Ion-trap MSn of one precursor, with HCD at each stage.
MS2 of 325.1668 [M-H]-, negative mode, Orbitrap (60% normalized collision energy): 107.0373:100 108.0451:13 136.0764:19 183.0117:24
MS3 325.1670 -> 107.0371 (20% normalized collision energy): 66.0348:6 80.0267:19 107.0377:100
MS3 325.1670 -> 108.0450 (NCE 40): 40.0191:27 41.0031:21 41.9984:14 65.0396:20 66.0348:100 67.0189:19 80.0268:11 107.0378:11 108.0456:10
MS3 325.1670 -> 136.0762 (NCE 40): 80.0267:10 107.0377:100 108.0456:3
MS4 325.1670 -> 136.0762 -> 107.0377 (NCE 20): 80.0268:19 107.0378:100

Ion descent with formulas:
C18H21N4O2- -(C12H15N3O)-> C6H6NO-
C18H21N4O2- -(C10H11N3O)-> C8H10NO- -(C2H5)-> C6H5NO-
FORMULA	C18H22N4O2
SMILES	CCOc1cccc(NC(=O)NC2CCN(c3ccccn3)C2)c1
